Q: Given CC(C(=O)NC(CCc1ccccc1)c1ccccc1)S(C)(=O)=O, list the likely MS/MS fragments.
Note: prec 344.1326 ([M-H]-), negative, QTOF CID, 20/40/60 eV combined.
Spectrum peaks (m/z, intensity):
63.9629 3 O2S-
73.9838 3 C2H2OS-
78.9863 30 CH3O2S-
91.9941 14 C2H4O2S-
107.0174 100 C3H7O2S-
344.1343 14 C19H22NO3S-
CCS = 186.4
